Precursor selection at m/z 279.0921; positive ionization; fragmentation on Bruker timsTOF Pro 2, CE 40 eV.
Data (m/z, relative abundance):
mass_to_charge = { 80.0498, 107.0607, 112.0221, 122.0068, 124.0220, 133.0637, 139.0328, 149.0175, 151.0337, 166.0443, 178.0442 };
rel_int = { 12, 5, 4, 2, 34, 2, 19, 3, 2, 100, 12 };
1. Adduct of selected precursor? [M+H]+
2. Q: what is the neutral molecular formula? C12H14N4O2S
3. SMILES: CCC(=O)NCC(=O)Nc1nc(-c2ccc[nH]2)cs1
